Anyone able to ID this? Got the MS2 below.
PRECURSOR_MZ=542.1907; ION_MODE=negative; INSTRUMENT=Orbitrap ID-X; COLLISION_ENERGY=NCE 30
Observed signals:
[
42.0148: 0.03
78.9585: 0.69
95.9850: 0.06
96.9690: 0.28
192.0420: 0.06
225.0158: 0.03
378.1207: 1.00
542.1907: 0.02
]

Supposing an [M-H]- ion, M works out to 542.1907 + 1.0073 = 543.1980 Da.
Candidates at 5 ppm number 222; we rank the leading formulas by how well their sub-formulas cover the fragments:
C23H34N3O10P -0.4 ppm, 99%
C26H39ClNO5PS +0.9 ppm, 99%
C17H35FN9O4PS2 +0.9 ppm, 99%
C15H38N5O12PS +0.8 ppm, 95%
Candidate C23H34N3O10P preferred (-0.4 ppm, RDBE 9); candidates such as C26H39ClNO5PS achieve the same coverage only with more heteroatom kinds.
Interpreting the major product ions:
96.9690 H2O4P-, loss of C23H31N3O6; dihydrogen phosphate
95.9850 H3NO3P-, loss of C23H30N2O7
78.9585 O3P-, loss of C23H33N3O7; metaphosphate
Pieces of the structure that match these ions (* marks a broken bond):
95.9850 *NP(=O)(O)O*
78.9585 *OP(*)(=O)O
Biosynthetic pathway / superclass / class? Amino acids and Peptides; Small peptides
Usual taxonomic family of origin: Streptomycetaceae
The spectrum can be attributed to phosphoramidon, C23H34N3O10P, CC(C)CC(NP(=O)(O)OC1OC(C)C(O)C(O)C1O)C(=O)NC(Cc1c[nH]c2ccccc12)C(=O)O.
